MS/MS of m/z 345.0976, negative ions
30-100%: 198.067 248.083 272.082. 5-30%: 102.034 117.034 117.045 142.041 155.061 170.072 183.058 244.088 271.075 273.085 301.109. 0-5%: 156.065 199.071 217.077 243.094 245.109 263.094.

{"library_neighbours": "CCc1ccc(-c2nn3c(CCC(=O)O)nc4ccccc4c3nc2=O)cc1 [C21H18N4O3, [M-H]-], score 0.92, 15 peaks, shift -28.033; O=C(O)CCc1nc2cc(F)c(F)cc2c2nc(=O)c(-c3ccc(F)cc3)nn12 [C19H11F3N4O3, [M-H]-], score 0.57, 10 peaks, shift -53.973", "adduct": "[M-H]-", "formula": "C19H14N4O3", "fragments": "301.109 C18H13N4O-, 272.082 C17H10N3O-", "neutral_losses": "CO2 (carbon dioxide) to 301.109", "rdbe": "15", "smiles": "O=C(O)CCc1nc2ccccc2c2nc(=O)c(-c3ccccc3)nn12", "instrument": "Bruker timsTOF Pro 2", "collision_energy": "40 eV", "ccs": "181.2"}
